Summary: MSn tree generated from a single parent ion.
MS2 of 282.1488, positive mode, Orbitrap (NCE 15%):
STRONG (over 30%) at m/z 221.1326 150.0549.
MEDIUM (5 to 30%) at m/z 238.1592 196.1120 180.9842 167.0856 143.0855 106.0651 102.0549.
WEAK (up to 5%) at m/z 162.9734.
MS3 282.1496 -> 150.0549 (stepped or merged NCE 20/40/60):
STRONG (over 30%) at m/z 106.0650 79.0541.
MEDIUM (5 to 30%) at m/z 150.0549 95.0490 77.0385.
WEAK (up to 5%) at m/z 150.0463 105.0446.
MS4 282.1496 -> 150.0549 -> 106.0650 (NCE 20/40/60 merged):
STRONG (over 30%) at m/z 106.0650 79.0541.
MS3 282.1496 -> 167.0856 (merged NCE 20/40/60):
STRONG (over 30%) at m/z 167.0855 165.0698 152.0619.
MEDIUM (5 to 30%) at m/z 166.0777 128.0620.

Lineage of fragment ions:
C18H20NO2+ -(C10H12)-> C8H8NO2+ -(CO2)-> C7H8N+
C18H20NO2+ -(C5H9NO2)-> C13H11+
ADDUCT	[M+H]+
FORMULA	C18H19NO2
SMILES	CC(C)C1NC(=O)OC1(c1ccccc1)c1ccccc1
